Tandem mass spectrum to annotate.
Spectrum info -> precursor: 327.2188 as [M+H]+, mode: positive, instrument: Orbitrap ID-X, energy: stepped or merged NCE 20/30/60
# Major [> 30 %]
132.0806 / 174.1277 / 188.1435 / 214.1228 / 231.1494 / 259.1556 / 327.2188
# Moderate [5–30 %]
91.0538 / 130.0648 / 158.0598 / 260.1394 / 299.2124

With [M+H]+ as the ion type, we get M = 327.2188 - 1.0073 = 326.2115.
11 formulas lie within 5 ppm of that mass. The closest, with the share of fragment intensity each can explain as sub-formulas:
C16H27FN4O2 -0.9 ppm, 57%
C11H28ClFN8 +1.8 ppm, 71%
C17H31N2O2P -2.4 ppm, 57%
C19H26N4O +2.6 ppm, 94%
C9H24F2N10O +3.9 ppm, 71%
Fragment-based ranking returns C19H26N4O; error = +2.6 ppm, RDBE = 9.
Reading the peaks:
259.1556 C14H19N4O+, loss of C5H8
91.0538 C7H7+, loss of C12H20N4O; benzyl/tropylium
Annotation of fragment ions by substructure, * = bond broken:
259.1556 *NC(=O)c1nnn(-c2ccc(CCCC)cc2)c1C
91.0538 *Cc1ccc(*)cc1
Annotation: CCCCc1ccc(-n2nnc(C(=O)NC3CCCC3)c2C)cc1, C19H26N4O
